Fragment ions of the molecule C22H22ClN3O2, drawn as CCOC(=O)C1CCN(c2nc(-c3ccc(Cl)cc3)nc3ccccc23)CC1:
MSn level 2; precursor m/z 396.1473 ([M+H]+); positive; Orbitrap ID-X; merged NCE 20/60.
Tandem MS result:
(396.1471 100) = C22H23ClN3O2+;(368.1156 65) = C20H19ClN3O2+;(241.0528 15) = C14H10ClN2+;(206.0839 11) = C14H10N2+;(268.0638 8) = C15H11ClN3+;(239.0371 7) = C14H8ClN2+;(82.0649 4) = C5H8N+;(256.0636 3) = C14H11ClN3+;(128.0704 2) = C6H10NO2+
